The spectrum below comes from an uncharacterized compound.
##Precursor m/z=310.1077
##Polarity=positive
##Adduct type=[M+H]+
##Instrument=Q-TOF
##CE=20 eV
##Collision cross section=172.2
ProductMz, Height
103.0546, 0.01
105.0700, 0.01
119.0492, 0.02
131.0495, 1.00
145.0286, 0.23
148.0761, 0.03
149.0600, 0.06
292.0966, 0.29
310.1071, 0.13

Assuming [M+H]+, subtracting the adduct gives 310.1077 - 1.0073 = 309.1004 Da for the neutral.
Exam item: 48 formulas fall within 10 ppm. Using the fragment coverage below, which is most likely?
C18H15NO4 +1.0 ppm, 100%
C8H13F2N7O4 +2.3 ppm, 100%
C13H16ClN5O2 +3.8 ppm, 100%
Fragment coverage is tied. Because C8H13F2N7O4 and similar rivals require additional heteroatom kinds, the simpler C18H15NO4 is chosen (+1.0 ppm; RDBE 12).
Diagnostic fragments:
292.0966 C18H14NO3+, loss of water (H2O)
149.0600 C9H9O2+, loss of C9H7NO2
145.0286 C9H5O2+, loss of C9H11NO2
131.0495 C9H7O+, loss of C9H9NO3
Compound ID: 4-{2-[(1-benzofuran-3-yl)formamido]ethyl}benzoic acid; molecular formula C18H15NO4; SMILES O=C(O)c1ccc(CCNC(=O)c2coc3ccccc23)cc1
